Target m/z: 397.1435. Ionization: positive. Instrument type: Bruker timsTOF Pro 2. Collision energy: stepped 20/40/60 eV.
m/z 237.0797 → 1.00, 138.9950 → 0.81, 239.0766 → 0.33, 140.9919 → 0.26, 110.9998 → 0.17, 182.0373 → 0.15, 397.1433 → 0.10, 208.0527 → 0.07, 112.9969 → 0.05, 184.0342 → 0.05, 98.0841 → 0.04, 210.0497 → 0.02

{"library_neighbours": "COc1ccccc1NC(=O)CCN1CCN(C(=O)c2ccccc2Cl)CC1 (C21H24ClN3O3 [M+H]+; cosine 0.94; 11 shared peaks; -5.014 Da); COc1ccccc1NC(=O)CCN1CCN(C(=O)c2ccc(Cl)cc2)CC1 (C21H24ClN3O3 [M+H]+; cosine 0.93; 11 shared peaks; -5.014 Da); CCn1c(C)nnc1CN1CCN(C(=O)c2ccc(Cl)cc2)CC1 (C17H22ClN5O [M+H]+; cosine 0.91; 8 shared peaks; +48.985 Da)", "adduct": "[M+H]+", "candidate_formulas": "C13H19F3N6O5 (-1.7 ppm), C21H21ClN4O2 (+2.3 ppm), C17H26ClFO7 (+2.8 ppm), C11H24F3N4O6P (-5.9 ppm), C21H26ClFO2S (+9.1 ppm); 157 CHNOPSFCl formulas within 10 ppm", "formula": "C21H21ClN4O2", "fragments": "237.0797 C12H14ClN2O+, 208.0527 C11H11ClNO+, 182.0373 C9H9ClNO+, 138.9950 C7H4ClO+, 110.9998 C6H4Cl+, 98.0841 C5H10N2+", "smiles": "Cc1ccccc1-c1nnc(CN2CCN(C(=O)c3cccc(Cl)c3)CC2)o1", "name": "1-(3-chlorobenzoyl)-4-{[5-(2-methylphenyl)-1,3,4-oxadiazol-2-yl]methyl}piperazine"}
